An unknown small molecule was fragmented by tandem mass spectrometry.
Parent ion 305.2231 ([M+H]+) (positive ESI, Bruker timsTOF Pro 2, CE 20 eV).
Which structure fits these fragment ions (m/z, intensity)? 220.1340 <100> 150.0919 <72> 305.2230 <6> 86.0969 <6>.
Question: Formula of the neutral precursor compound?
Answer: C18H28N2O2
Question: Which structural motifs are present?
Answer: amide; methoxy; tertiary amine; benzene ring; piperidine
Question: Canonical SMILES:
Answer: COc1ccc(C(CNC(=O)C(C)C)N2CCCCC2)cc1
